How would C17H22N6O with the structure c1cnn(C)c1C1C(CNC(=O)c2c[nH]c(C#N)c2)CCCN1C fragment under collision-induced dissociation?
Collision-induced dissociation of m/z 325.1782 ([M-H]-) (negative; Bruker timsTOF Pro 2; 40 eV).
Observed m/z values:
MZ 91.030 y 100 ion C5H3N2-
MZ 325.177 y 29 ion C17H21N6O-
MZ 243.124 y 20 ion C13H15N4O-
MZ 118.017 y 9
MZ 215.093 y 7 ion C11H11N4O-
MZ 134.035 y 5 ion C6H4N3O-
MZ 90.021 y 5 ion C5H2N2-
MZ 174.067 y 5 ion C9H8N3O-
MZ 147.043 y 4
MZ 146.035 y 3 ion C7H4N3O-
MZ 133.027 y 2
Ion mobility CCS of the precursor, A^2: 198.8
